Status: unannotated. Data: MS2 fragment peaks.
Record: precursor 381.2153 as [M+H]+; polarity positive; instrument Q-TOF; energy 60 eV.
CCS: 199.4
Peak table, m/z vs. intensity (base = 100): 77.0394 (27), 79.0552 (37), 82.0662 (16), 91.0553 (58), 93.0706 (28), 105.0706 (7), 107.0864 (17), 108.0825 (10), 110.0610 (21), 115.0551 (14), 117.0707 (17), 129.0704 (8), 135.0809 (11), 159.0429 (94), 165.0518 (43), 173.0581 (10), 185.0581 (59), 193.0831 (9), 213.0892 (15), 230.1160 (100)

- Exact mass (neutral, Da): 380.2075
- Elemental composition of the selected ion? C21H28F3N2O+
- Formula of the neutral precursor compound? C21H27F3N2O
- Notes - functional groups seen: amide; primary amine; benzene ring; piperidine; trifluoromethyl
- Which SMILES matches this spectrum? NC1CCC2(CC1)CC2C(=O)N1CCC(c2ccc(C(F)(F)F)cc2)CC1
